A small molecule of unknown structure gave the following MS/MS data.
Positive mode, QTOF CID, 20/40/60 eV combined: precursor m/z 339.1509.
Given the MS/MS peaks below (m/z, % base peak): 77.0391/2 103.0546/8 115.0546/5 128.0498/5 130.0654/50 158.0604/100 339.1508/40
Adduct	[M+H]+
Formula	C20H19FN2O2
Smiles	O=c1[nH]c2ccccc2cc1CN1CCOC(c2cccc(F)c2)C1
